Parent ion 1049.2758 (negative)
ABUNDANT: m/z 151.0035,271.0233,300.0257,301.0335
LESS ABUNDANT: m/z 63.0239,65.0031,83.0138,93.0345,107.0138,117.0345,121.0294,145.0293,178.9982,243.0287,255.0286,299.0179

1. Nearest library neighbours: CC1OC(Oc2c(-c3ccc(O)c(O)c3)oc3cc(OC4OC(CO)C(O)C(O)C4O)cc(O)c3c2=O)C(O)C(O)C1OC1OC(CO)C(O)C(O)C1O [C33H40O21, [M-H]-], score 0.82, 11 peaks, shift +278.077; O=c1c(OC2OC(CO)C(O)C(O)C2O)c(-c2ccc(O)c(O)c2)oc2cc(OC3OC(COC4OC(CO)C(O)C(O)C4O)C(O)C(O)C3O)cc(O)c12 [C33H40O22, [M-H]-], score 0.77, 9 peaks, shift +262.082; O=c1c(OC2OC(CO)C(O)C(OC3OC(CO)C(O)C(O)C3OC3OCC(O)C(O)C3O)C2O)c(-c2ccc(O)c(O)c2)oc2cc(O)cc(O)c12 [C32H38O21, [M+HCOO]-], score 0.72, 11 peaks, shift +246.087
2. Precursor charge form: [M-H]-
3. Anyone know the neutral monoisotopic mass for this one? 1050.2852
4. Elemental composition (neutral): C47H54O27
5. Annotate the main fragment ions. 301.0335 C15H9O7-, 300.0257 C15H8O7-, 299.0179 C15H7O7-, 271.0233 C14H7O6-, 151.0035 C7H3O4-
6. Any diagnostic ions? 151.0035 = flavonoid A-ring RDA ion (1,3A-)
7. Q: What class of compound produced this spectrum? Phenylpropanoids and polyketides > Flavonoids > Flavonoid glycosides
8. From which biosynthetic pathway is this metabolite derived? Shikimates and Phenylpropanoids > Flavonoids > Flavonols
9. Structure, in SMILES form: CC1OC(OCC2OC(Oc3c(-c4ccc(O)c(O)c4)oc4cc(O)cc(O)c4c3=O)C(OC(=O)C=Cc3ccc(O)cc3)C(OC3OCC(O)C(O)C3O)C2O)C(O)C(OC2OC(CO)C(O)C(O)C2O)C1O
10. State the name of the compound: Camelliquercetiside A
11. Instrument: Orbitrap ID-X, MSn scans merged into one pseudo-MS2
12. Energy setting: NCE 20/30/40/60 merged
